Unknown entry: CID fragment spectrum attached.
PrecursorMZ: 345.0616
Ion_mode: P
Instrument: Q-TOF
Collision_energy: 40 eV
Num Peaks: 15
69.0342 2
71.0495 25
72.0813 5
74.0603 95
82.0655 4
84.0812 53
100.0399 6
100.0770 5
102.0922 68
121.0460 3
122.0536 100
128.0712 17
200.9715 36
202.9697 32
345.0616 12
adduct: [M+H]+
formula: C14H18BrFN2O2
smiles: c1cc(CCNC(=O)N(C)C2CCOC2)cc(Br)c1F
